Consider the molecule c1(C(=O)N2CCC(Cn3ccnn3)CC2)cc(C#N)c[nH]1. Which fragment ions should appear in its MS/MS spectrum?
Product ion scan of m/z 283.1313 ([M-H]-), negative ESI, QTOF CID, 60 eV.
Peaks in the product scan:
'90.022' '100' [C5H2N2-], '91.029' '30' [C5H3N2-], '104.037' '8' [C6H4N2-], '117.046' '28' [C7H5N2-], '118.016' '11', '134.035' '8' [C6H4N3O-], '160.051' '4' [C8H6N3O-], '172.049' '4', '214.098' '3' [C12H12N3O-]
Ion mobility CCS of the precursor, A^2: 183.2
